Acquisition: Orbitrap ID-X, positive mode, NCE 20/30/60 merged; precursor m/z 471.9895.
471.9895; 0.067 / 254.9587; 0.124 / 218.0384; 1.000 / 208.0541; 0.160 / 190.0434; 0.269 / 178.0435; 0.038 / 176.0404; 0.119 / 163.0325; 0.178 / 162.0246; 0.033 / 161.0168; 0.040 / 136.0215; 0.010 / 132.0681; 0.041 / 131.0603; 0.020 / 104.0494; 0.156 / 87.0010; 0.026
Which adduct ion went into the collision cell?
[M+H]+
Which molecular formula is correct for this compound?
C19H14BrN5OS2
What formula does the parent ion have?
C19H15BrN5OS2+
Tentative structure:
O=C(CSc1ncn(-c2ccccc2)n1)Nc1nc(-c2ccc(Br)cc2)cs1
